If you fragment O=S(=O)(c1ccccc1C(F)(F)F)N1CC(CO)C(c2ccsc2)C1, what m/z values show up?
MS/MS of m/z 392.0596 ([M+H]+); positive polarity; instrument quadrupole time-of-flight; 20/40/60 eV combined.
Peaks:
97.0109/45% <C5H5S+>
115.0546/28%
137.0422/56% <C8H9S+>
145.0263/100% <C7H4F3+>
149.0415/53% <C9H9S+>
208.9881/35% <C7H4F3O2S+>
238.0146/29% <C8H7F3NO2S+>
392.0605/46% <C16H17F3NO3S2+>
Ion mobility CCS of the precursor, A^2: 177.1
